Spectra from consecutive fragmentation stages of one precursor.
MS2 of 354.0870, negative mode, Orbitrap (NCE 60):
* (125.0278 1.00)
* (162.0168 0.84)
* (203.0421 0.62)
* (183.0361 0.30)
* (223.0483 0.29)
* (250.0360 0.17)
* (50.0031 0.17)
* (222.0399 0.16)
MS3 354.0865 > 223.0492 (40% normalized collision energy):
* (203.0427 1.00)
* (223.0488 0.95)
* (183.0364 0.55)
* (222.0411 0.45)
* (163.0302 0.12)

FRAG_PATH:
C16H12F4N3O2- -(C5H6FNO2)-> C11H6F3N2-
Selected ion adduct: [M-H]-. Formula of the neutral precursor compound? C16H13F4N3O2. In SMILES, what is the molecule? NC1(C(=O)Nc2ccc(Oc3ccc(C(F)(F)F)cn3)c(F)c2)CC1.
